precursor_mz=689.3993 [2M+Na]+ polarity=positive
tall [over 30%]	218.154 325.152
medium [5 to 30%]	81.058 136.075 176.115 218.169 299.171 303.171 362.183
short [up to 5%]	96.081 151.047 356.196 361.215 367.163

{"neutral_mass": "333.2052", "formula": "C18H27N3O3", "name": "1-{3-[4-(2,5-dimethylphenoxy)piperidin-1-yl]propanoyl}-3-methylurea", "smiles": "CNC(=O)NC(=O)CCN1CCC(Oc2cc(C)ccc2C)CC1", "instrument": "Bruker timsTOF Pro 2", "collision_energy": "60 eV", "ccs": "268.7"}
